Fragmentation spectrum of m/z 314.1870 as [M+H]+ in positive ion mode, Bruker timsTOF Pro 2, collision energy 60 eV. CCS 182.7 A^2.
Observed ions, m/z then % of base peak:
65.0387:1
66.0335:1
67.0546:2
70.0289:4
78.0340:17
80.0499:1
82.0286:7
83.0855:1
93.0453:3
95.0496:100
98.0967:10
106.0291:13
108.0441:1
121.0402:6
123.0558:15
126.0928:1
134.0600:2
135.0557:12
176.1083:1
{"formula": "C18H23N3O2", "smiles": "Cc1occc1CNc1ccc(C(=O)N2CCC(C)CC2)cn1"}
